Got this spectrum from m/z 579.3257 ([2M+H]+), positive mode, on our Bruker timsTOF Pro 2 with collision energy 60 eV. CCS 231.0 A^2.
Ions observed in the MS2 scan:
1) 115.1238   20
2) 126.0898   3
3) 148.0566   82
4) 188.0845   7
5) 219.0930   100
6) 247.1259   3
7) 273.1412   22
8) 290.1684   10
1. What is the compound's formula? C16H20FN3O
2. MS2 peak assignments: 219.0930 C12H12FN2O+; 115.1238 C6H15N2+
3. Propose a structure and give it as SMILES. CC1(C)CNCCN1C(=O)Cc1c[nH]c2cc(F)ccc12
4. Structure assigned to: 1-(2,2-dimethylpiperazin-1-yl)-2-(6-fluoro-1H-indol-3-yl)ethan-1-one
